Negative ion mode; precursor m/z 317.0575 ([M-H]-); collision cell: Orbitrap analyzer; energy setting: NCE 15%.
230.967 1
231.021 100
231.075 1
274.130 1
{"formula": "C17H15ClO4", "fragments": "231.021 C13H8ClO2-", "class": "Benzene and substituted derivatives / Benzophenones", "groups": "carboxylic acid, ketone, benzene ring, aryl chloride", "smiles": "CC(C)(Oc1ccc(C(=O)c2ccc(Cl)cc2)cc1)C(=O)O", "name": "Fenofibric acid"}
